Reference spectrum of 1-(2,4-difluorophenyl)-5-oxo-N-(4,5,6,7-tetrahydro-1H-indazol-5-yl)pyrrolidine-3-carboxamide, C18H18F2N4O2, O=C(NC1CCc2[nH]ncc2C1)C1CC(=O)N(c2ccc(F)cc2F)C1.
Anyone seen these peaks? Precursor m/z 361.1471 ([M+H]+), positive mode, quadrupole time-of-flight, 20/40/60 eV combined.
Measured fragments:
ProductMz  rel. int.
77.039  0.029
80.050  0.021
94.066  0.094
95.030  0.030
121.077  1.000
142.047  0.244
220.109  0.057
361.148  0.553
CCS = 173.0
